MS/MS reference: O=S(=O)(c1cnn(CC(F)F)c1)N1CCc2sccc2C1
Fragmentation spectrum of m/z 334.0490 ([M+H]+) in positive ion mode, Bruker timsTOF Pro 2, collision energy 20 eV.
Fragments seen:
111.027 ... 36 | 138.037 ... 27 | 139.045 ... 15 | 145.058 ... 52 | 195.004 ... 89 | 202.000 ... 15 | 224.031 ... 100 | 334.050 ... 94
CCS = 168.4
